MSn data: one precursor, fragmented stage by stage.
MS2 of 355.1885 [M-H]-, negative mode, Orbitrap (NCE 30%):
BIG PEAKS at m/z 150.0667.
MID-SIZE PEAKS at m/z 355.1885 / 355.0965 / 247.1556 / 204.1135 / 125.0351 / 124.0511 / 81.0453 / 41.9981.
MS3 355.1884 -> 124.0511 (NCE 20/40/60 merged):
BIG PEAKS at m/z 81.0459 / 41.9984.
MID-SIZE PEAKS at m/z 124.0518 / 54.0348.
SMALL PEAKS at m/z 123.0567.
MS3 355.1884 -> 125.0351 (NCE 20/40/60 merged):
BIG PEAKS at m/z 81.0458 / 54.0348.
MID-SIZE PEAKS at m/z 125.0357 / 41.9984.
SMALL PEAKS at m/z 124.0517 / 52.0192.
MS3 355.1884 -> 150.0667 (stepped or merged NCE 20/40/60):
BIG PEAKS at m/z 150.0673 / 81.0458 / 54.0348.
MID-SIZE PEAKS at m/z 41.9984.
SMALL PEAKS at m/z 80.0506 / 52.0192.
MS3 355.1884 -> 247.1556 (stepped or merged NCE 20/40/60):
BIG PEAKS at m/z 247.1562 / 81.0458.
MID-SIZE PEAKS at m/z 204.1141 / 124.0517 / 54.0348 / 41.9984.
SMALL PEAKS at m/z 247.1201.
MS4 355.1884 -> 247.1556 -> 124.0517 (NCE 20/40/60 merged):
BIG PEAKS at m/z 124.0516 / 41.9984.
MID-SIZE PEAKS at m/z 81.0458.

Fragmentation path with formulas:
C18H23N6O2- -(C13H17N3O)-> C5H6N3O-
C18H23N6O2- -(C11H15N3O)-> C7H8N3O-
C18H23N6O2- -(C5H4N2O)-> C13H19N4O- -(C8H13N)-> C5H6N3O-
FORMULA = C18H24N6O2
SMILES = Cc1cn[nH]c1C(=O)N1CCN(C(=O)c2[nH]ncc2C)C2CCCCC21
